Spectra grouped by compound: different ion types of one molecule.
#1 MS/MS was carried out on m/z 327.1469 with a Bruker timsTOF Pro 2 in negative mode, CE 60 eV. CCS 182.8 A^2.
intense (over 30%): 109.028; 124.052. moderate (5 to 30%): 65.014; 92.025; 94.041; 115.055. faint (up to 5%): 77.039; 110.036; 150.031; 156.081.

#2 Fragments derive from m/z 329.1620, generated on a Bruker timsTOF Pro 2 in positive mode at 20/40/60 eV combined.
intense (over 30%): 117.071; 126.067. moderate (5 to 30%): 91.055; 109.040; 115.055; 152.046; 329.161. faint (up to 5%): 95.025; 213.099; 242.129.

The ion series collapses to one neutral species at 328.1542 from 327.1469 as [M-H]-; 328.1547 from 329.1620 as [M+H]+.
Anyone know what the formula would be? C17H20N4O3. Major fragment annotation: from the [M-H]- precursor, 124.052 C5H6N3O-, 115.055 C9H7-, 109.028 C6H5O2-, 94.041 C4H4N3-, 92.025 C4H2N3-. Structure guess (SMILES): COc1nccc(NC(=O)N(CCO)C2CCc3ccccc32)n1.
